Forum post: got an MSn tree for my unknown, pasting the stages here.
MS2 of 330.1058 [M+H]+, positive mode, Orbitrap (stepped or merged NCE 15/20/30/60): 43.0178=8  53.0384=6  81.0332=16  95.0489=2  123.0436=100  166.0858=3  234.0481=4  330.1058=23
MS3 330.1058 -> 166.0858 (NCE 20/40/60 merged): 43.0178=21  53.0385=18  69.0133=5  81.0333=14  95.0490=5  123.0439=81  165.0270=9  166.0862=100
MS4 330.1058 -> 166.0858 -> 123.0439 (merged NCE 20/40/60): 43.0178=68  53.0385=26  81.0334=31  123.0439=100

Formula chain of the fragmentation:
C14H15F3N3O3+ -(C5H3F3N2O)-> C9H12NO2+ -(C2H5N)-> C7H7O2+
Neutral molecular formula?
C14H14F3N3O3
Q: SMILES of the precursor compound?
o1c(C)cc(C(=O)NCCn2nc(C(F)(F)F)ccc2=O)c1C
